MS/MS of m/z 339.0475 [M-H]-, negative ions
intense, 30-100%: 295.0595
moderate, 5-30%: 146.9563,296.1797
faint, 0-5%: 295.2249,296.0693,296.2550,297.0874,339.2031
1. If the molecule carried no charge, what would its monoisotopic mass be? 340.0551
2. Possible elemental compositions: C14H16N2O4S2 (-1.1 ppm), C8H14Cl2N8O3 (-5.3 ppm), C14H13FN2O5S (+5.5 ppm), C17H10ClFN4O (+6.1 ppm), C19H13FO3S (-6.4 ppm); 120 CHNOPSFCl formulas within 10 ppm
3. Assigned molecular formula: C14H16N2O4S2
4. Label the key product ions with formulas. 295.0595 C13H15N2O2S2-; 146.9563 C4H3O2S2-
5. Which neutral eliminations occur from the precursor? CO2 (carbon dioxide) to 295.0595
6. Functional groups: carboxylic acid; sulfonamide; pyridine; thiophene
7. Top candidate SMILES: CC(C)N(Cc1cccnc1)S(=O)(=O)c1csc(C(=O)O)c1
8. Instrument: Bruker timsTOF Pro 2
9. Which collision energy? 20 eV
10. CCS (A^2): 255.5
